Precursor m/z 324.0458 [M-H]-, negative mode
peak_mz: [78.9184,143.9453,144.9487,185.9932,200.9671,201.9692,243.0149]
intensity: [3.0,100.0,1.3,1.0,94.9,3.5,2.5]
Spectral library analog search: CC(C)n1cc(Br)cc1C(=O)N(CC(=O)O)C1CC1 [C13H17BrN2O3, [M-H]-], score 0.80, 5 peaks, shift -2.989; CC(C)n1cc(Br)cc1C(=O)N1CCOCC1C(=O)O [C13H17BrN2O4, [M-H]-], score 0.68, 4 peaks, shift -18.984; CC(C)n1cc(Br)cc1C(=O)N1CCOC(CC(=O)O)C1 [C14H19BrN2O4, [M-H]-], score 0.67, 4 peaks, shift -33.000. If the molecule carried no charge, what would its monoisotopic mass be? 325.0538. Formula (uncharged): C12H16BrN5O. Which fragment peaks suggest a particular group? 78.9184 = bromide. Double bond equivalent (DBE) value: 7. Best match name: 4-bromo-N-methyl-1-(propan-2-yl)-N-[(4H-1,2,4-triazol-3-yl)methyl]-1H-pyrrole-2-carboxamide. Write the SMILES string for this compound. CC(C)n1cc(Br)cc1C(=O)N(C)Cc1nnc[nH]1. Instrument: Bruker timsTOF Pro 2. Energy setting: 40 eV. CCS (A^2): 166.6.
